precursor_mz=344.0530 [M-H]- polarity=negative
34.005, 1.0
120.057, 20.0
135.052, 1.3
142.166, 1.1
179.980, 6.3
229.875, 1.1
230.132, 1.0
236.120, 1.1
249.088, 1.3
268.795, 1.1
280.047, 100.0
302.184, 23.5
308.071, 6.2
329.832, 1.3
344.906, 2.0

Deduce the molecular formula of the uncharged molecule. C13H11ClF3N5O
Major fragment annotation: 120.057 C6H6N3-
Which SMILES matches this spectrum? O=C(NC1(c2nnc[nH]2)CCC1)c1ncc(C(F)(F)F)cc1Cl
MS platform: Bruker timsTOF Pro 2
Which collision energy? 20 eV
Collision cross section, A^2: 178.0
